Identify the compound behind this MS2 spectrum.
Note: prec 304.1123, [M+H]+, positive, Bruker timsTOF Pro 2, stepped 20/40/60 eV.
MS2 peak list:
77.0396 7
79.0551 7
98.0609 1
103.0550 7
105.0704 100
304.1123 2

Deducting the [M+H]+ adduct from the precursor gives 304.1123 - 1.0073 = 303.1050 Da.
Taking C15H17N3O2S from the 44 candidates at 10 ppm (+2.9 ppm error, RDBE 9).
Product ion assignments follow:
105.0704 C8H9+, loss of C7H9N3O2S
103.0550 C8H7+, loss of C7H11N3O2S
79.0551 C6H7+, loss of C9H11N3O2S
77.0396 C6H5+, loss of C9H13N3O2S; phenyl
Hence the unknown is Cc1ccc(CSc2nnc(CN3CCCC3=O)o2)cc1, corresponding to C15H17N3O2S.
